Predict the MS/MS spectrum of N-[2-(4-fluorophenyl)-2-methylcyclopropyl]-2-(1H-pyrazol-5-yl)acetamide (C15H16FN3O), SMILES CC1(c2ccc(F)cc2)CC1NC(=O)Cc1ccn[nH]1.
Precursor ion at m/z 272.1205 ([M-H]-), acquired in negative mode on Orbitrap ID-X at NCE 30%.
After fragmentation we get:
41.9981 : 51 <CNO->
81.0453 : 100 <C4H5N2->
95.0246 : 4
107.0246 : 22 <C5H3N2O->
124.0512 : 42 <C5H6N3O->
190.0663 : 4
272.1200 : 4 <C15H15FN3O->
